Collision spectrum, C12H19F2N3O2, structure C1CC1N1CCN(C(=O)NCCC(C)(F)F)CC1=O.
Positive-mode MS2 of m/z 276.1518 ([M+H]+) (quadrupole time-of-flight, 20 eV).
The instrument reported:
Mass | norm. int. | Ion
113.1080 | 100 | C6H13N2+
139.0871 | 29 | C7H11N2O+
141.1030 | 14 | C7H13N2O+
276.1530 | 7 | C12H20F2N3O2+
256.1461 | 6 | C12H19FN3O2+
84.0814 | 5 | C5H10N+
196.1087 | 5 | C9H14N3O2+
248.1574 | 4 | C11H20F2N3O+
184.1087 | 3 | C8H14N3O2+
96.0817 | 3 | C6H10N+
CCS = 158.7
